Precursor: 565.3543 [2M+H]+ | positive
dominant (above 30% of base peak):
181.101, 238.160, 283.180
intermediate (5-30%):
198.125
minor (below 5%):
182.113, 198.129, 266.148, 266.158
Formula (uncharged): C18H22N2O
Structure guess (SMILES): Cc1cccc(-c2cccc(CNC(=O)C(C)(C)N)c2)c1
Instrument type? Bruker timsTOF Pro 2
CE: 40 eV
CCS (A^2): 244.2
